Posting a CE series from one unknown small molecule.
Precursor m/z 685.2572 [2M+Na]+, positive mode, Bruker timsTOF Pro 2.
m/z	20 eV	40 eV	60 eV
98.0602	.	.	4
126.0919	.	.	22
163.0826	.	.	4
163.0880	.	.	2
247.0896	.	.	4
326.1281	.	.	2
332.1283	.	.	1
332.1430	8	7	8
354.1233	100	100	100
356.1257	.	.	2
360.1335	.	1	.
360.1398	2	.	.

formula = C17H18FN3O3
smiles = O=C(NCCCN1CCCC1=O)c1cc(-c2cccc(F)c2)no1
